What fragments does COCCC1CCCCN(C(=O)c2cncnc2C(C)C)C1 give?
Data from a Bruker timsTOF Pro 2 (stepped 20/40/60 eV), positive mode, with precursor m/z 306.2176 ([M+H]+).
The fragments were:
67.054:4[C5H7+] 77.039:10[C6H5+] 79.054:4[C6H7+] 94.065:11[C6H8N+] 96.081:4[C6H10N+] 104.050:15[C7H6N+] 107.061:3[C6H7N2+] 119.061:5[C7H7N2+] 121.076:15[C7H9N2+] 122.060:4[C7H8NO+] 124.076:5[C7H10NO+] 124.112:11[C8H14N+] 126.128:6[C8H16N+] 131.061:32[C8H7N2+] 149.071:100[C8H9N2O+] 151.086:8[C8H11N2O+] 156.139:12[C9H18NO+] 158.155:14[C9H20NO+] 274.192:39[C16H24N3O+] 306.218:95[C17H28N3O2+]
Collision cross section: 172.4
